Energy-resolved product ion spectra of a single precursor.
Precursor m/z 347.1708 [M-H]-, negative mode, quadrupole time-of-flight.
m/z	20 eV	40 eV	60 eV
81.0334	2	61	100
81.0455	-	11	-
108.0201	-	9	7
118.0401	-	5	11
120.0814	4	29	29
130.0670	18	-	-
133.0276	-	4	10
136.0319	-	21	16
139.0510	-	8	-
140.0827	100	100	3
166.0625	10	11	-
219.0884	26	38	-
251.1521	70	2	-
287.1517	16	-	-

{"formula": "C15H23F3N4O2", "smiles": "COCCn1cc(NC(=O)N(CCC(F)(F)F)C2CCCC2)cn1"}
